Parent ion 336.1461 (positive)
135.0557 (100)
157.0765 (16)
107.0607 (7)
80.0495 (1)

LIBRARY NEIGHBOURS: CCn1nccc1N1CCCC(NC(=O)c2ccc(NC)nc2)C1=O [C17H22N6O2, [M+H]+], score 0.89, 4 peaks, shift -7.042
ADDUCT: [M+H]+
CANDIDATE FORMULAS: C11H23F2NO8 (-1.0 ppm), C18H17N5O2 (+1.8 ppm), C12H19F2N5O4 (-5.0 ppm), C10H24ClF2N5OS (+9.0 ppm), C18H22FNO2S (+9.8 ppm); 50 CHNOPSFCl formulas within 10 ppm
FORMULA: C18H17N5O2
PRECURSOR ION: C18H18N5O2+
SMILES: Cc1ccncc1NC(=O)C(=O)NCc1cccc(-n2cccn2)c1
NAME: N-(4-methylpyridin-3-yl)-N'-{[3-(1H-pyrazol-1-yl)phenyl]methyl}ethanediamide
INSTRUMENT: Bruker timsTOF Pro 2
COLLISION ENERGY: 40 eV
CCS: 172.3
